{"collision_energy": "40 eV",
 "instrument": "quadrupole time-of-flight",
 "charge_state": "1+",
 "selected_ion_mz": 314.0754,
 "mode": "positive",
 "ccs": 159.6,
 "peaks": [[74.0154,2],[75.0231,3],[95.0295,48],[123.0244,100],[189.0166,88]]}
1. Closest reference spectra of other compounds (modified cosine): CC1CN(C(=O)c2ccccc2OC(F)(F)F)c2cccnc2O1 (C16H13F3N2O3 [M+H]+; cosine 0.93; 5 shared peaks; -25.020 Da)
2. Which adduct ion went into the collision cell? [M+H]+
3. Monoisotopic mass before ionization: 313.0674
4. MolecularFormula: C13H10F3N3O3
5. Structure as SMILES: O(c1ccccc1C(=O)Nc1nccn(C)c1=O)C(F)(F)F
